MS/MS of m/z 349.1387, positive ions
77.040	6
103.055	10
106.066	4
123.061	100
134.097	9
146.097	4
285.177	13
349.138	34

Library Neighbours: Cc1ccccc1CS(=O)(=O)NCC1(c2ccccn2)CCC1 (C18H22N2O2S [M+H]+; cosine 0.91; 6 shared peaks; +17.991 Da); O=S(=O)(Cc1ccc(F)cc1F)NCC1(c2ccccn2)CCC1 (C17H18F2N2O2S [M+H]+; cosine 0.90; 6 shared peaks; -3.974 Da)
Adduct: [M+H]+
Formula: C18H21FN2O2S
Precursor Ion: C18H22FN2O2S+
Fragments: 123.061 C8H8F+
Name: 1-(2-fluoro-4-methylphenyl)-N-{[1-(pyridin-2-yl)cyclobutyl]methyl}methanesulfonamide
Smiles: Cc1ccc(CS(=O)(=O)NCC2(c3ccccn3)CCC2)c(F)c1
Instrument: Bruker timsTOF Pro 2
Collision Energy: stepped 20/40/60 eV
Ccs: 177.4
